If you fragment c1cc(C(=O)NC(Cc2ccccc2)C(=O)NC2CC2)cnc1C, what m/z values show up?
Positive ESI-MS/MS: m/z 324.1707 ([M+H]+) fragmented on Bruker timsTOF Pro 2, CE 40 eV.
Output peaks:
92.050|90, 93.057|88, 120.045|381, 122.061|43, 148.064|233, 194.097|26, 210.092|73, 212.108|102
222.092|32, 239.119|999
